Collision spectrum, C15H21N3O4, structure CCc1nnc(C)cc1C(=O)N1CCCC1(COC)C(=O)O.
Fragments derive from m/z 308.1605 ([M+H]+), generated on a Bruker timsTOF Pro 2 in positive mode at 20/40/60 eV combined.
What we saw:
[
77.039 0.04
82.066 0.02 (C5H8N+)
91.055 0.02
108.070 0.04 (C6H8N2+)
114.092 0.04 (C6H12NO+)
121.077 0.16 (C7H9N2+)
122.084 0.07 (C7H10N2+)
123.092 0.08 (C7H11N2+)
149.071 0.11 (C8H9N2O+)
151.087 0.23 (C8H11N2O+)
172.100 0.03
187.123 0.10
204.150 0.16 (C12H18N3+)
264.171 0.06 (C14H22N3O2+)
280.166 0.04 (C14H22N3O3+)
308.162 1.00 (C15H22N3O4+)
]
